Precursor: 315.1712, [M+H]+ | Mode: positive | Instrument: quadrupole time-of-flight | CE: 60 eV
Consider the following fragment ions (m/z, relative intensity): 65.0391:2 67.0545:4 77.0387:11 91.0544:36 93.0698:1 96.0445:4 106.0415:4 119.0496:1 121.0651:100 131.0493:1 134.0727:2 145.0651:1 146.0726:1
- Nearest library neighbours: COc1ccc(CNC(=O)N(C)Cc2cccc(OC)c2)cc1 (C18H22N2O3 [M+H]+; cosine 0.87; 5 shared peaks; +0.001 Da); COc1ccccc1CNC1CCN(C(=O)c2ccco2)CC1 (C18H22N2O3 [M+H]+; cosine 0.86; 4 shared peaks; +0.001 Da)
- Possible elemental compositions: C12H28Cl2N4O (-0.3 ppm), C18H22N2O3 (+2.8 ppm), C15H23F5O (-9.5 ppm); 35 CHNOPSFCl formulas within 10 ppm
- Predicted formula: C18H22N2O3
- Best-matching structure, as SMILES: COc1cccc(C2(C(=O)NCc3cc(C)no3)CCCC2)c1
- Putative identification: 1-(3-methoxyphenyl)-N-[(3-methyl-1,2-oxazol-5-yl)methyl]cyclopentane-1-carboxamide
